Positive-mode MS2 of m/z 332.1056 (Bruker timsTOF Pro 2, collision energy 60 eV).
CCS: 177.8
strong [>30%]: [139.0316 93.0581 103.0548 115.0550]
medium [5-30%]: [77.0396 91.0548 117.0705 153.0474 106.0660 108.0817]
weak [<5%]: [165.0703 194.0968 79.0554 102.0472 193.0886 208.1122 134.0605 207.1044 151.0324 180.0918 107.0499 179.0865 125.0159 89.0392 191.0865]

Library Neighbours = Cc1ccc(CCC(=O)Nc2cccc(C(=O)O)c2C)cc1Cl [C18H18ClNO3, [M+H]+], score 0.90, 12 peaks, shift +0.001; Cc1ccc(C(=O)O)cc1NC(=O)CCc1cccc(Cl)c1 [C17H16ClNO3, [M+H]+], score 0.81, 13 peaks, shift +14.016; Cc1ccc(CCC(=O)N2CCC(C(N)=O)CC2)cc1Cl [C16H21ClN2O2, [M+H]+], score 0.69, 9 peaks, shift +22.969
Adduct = [M+H]+
Candidate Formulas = C11H24Cl2N3O2P (0.0 ppm), C12H21F3NO2PS (+0.2 ppm), C18H18ClNO3 (+2.4 ppm), C11H20F2NO6P (-3.9 ppm); 70 CHNOPSFCl formulas within 10 ppm
Formula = C18H18ClNO3
Precursor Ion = C18H19ClNO3+
Smiles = Cc1ccc(CCC(=O)Nc2cc(C(=O)O)ccc2C)cc1Cl
